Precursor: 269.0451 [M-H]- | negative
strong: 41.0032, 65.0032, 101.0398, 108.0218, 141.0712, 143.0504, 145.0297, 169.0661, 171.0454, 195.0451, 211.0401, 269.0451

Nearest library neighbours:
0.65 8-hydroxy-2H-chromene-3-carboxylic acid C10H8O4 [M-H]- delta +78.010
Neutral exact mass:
270.0528
Formulas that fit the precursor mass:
C13H12F2O2S (-0.9 ppm), C15H10O5 (-1.7 ppm), C16H11FOS (+3.4 ppm), C6H12F2N6S2 (-3.4 ppm); 20 CHNOPSFCl formulas within 5 ppm
State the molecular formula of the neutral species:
C15H10O5
Origin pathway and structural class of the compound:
Shikimates and Phenylpropanoids > Flavonoids > Flavonols
Which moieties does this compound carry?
phenol; benzene ring
Can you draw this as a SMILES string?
O=c1c(O)c(-c2ccccc2)oc2cc(O)cc(O)c12
Best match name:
Galangin
Organisms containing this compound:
Populus candicans, Populus balsamifera, Populus alba, Alpinia officinarum, among others
MS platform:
Orbitrap ID-X
Collision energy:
60% (normalized)
